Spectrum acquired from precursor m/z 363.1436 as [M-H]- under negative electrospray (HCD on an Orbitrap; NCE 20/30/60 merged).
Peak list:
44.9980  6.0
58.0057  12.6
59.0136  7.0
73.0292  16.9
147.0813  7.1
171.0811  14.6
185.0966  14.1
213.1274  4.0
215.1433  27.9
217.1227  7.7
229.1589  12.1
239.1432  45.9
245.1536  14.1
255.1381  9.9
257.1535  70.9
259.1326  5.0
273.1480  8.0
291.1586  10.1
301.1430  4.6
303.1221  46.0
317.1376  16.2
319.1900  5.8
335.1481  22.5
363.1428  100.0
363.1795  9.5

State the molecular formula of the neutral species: C19H24O7. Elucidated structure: C1(O)C(O)C(O)C23OC(=O)C1(C)C2C(C(=O)O)C12CC(=C)C(CCC13)C2. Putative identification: Gibberellin A79.
